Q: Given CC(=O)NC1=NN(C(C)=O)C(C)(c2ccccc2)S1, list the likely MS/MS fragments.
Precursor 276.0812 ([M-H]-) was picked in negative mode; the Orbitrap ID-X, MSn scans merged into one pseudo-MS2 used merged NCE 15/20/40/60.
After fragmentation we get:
{"mz": [41.0143, 68.0015, 83.0248, 98.0358, 140.0461, 276.0802], "RelativeIntensity": [27, 6, 100, 4, 69, 21], "label": ["CHN2-", "C2N2O-", "C3H3N2O-", "C3H4N3O-", "C5H6N3O2-", "C13H14N3O2S-"]}
